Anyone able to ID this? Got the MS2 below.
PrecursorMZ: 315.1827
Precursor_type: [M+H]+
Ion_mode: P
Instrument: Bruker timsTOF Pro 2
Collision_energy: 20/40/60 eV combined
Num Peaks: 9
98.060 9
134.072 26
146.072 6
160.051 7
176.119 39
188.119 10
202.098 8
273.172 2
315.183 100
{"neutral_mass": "314.1743", "precursor_ion": "C17H23N4O2+", "fragments": "202.098 C11H12N3O+; 188.119 C11H14N3+; 176.119 C10H14N3+; 160.051 C8H6N3O+; 146.072 C8H8N3+; 134.072 C7H8N3+; 98.060 C5H8NO+", "formula": "C17H22N4O2", "rdbe": "9", "groups": "amide, benzene ring, pyrrolidine, imidazole", "smiles": "CCCn1c(NC(=O)C2CCN(C(C)=O)C2)nc2ccccc21", "name": "1-acetyl-N-(1-propyl-1H-1,3-benzodiazol-2-yl)pyrrolidine-3-carboxamide"}
